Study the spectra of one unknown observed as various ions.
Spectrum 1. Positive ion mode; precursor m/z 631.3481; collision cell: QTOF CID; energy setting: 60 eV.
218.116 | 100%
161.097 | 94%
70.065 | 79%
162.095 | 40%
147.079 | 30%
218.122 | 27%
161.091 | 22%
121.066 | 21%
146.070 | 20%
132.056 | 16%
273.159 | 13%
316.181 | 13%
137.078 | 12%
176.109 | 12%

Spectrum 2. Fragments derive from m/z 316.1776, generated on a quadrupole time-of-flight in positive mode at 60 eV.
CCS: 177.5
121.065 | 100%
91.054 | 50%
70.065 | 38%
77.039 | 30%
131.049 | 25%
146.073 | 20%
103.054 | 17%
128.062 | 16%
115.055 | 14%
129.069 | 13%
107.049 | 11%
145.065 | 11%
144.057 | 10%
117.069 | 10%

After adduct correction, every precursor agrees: 315.1704 from 631.3481 as [2M+H]+, 315.1703 from 316.1776 as [M+H]+.
1. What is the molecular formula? C16H21N5O2
2. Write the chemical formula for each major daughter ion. from the [2M+H]+ precursor, 218.116 C13H16NO2+, 161.097 C11H13O+, 147.079 C10H11O+, 121.066 C8H9O+, 70.065 C4H8N+
3. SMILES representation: CCc1nnnn1CC(=O)N1CCCC1c1ccc(OC)cc1
